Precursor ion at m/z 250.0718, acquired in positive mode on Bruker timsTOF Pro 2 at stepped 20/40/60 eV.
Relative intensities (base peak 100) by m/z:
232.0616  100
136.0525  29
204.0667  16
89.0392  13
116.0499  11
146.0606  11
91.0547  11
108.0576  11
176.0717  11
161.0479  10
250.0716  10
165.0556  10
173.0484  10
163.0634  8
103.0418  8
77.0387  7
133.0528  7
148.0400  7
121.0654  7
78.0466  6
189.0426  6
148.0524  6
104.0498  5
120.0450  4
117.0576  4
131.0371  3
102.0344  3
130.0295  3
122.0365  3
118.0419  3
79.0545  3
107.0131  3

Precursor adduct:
[M+H]+
Neutral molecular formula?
C12H11NO5
Give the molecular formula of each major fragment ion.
232.0616 C12H10NO4+; 204.0667 C11H10NO3+; 136.0525 C8H8O2+
Identify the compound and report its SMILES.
COc1ccc(OC)c(-c2cc(C(=O)O)no2)c1
Which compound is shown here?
5-(2,5-dimethoxyphenyl)-1,2-oxazole-3-carboxylic acid
